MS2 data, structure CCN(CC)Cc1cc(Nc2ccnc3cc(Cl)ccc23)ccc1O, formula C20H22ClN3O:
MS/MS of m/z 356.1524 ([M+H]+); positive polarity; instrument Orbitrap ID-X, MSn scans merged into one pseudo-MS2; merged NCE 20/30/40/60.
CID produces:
+++, above 30% of base peak: 283.0631
++, 5-30%: 219.0916 255.0681
+, below 5%: 74.0962 163.0182 167.0729 177.0340 188.0261 202.0418 205.0759 220.0995 228.0574 238.0417 240.0448 253.0524 356.1523
